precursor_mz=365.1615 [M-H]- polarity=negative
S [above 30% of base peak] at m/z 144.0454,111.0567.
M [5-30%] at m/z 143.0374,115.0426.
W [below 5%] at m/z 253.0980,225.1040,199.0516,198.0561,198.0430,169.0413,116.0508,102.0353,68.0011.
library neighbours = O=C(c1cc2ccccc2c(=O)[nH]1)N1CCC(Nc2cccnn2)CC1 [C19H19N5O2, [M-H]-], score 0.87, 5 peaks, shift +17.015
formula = C20H22N4O3
fragments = 253.0980 C15H13N2O2-; 199.0516 C11H7N2O2-; 169.0413 C10H5N2O-; 144.0454 C9H6NO-; 115.0426 C8H5N-; 111.0567 C5H7N2O-
smiles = CC(C)c1nc(C2CCCN(C(=O)c3cc(=O)c4ccccc4[nH]3)C2)no1
name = 2-{3-[5-(propan-2-yl)-1,2,4-oxadiazol-3-yl]piperidine-1-carbonyl}-1,4-dihydroquinolin-4-one
instrument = Bruker timsTOF Pro 2
collision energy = 60 eV
ccs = 187.5
